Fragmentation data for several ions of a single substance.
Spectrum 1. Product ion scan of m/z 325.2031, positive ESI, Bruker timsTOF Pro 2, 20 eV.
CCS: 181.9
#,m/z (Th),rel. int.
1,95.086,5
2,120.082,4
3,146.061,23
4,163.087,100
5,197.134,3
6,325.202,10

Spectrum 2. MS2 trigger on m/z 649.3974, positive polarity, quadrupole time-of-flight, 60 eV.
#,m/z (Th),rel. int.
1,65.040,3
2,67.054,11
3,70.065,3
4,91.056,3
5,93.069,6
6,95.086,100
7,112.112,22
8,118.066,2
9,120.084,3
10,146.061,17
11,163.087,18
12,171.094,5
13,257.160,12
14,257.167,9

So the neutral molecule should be 324.1958 from 325.2031 as [M+H]+, 324.1951 from 649.3974 as [2M+H]+.
Formula	C19H24N4O
Fragments	from the [2M+H]+ precursor, 163.087 C9H11N2O+, 146.061 C9H8NO+, 112.112 C7H14N+, 95.086 C7H11+, 67.054 C5H7+
Smiles	O=C(NCc1ccc(Cn2cccn2)cc1)NC(C1CC1)C1CC1
